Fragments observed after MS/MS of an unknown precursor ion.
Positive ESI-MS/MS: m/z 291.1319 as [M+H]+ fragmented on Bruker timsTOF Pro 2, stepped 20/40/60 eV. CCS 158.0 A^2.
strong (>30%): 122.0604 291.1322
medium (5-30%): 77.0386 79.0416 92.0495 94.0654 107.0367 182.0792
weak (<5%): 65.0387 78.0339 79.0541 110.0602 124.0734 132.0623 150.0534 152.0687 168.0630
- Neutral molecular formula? C13H17F3N2O2
- Structure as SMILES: COc1cccc(CN2CCC(O)(C(F)(F)F)CC2)n1
- Chemical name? 1-[(6-methoxypyridin-2-yl)methyl]-4-(trifluoromethyl)piperidin-4-ol
